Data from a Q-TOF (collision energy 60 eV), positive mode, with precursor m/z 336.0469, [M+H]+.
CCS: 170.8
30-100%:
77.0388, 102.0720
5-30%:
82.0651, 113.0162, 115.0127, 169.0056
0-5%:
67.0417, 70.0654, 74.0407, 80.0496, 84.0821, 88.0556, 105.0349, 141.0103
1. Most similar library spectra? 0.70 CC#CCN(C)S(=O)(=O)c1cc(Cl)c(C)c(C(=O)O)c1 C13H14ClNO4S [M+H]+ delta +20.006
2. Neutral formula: C13H15ClFNO4S
3. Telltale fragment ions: 77.0388 = phenyl
4. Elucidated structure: c1(C(=O)O)cc(S(=O)(=O)N2CCCC(F)C2)cc(Cl)c1C
